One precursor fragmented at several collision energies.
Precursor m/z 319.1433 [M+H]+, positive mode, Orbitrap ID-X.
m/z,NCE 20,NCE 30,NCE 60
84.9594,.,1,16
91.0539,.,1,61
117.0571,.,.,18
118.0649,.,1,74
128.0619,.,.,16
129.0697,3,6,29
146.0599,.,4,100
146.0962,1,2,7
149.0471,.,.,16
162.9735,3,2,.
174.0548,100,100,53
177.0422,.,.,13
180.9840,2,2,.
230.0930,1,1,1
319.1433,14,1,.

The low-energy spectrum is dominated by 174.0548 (C10H8NO2+), the high-energy spectrum by 146.0599 (C9H8NO+).
{"fragments": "174.0548 C10H8NO2+; 146.0599 C9H8NO+; 129.0697 C10H9+; 128.0619 C10H8+; 118.0649 C8H8N+; 117.0571 C8H7N+", "formula": "C20H18N2O2", "smiles": "COc1c(C(=O)N2CC=C(c3ccccc3)C2)[nH]c2ccccc12"}
